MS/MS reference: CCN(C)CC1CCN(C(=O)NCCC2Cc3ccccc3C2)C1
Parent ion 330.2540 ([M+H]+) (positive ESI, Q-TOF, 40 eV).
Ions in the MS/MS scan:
Product m/z|relative abundance|annotation
169.1342|100|C9H17N2O+
72.0818|54|C4H10N+
84.0818|34|C5H10N+
143.1549|22|C8H19N2+
112.0765|8|C6H10NO+
145.1023|6|C11H13+
330.2528|4|C20H32N3O+
117.0702|3|C9H9+
